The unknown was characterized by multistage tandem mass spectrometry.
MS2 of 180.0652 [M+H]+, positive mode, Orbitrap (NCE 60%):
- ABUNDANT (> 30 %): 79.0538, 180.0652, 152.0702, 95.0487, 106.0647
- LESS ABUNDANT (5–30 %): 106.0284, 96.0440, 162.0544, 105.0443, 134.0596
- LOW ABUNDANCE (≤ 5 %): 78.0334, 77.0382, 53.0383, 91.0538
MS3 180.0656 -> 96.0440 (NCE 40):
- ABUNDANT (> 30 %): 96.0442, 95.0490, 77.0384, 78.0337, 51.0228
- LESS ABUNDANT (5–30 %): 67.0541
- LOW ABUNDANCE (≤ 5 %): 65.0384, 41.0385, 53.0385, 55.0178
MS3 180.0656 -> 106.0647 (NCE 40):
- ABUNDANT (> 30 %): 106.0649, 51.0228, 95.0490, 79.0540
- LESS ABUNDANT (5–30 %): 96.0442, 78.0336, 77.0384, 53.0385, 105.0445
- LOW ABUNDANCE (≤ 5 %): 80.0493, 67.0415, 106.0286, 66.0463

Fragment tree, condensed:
C9H10NO3+ -(C4H4O2)-> C5H6NO+
C9H10NO3+ -(C2H2O3)-> C7H8N+
{"formula": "C9H9NO3", "smiles": "C1CCc2[nH]c(=O)c(C(=O)O)cc21", "name": "2-hydroxy-6,7-dihydro-5H-cyclopenta[b]pyridine-3-carboxylic acid"}
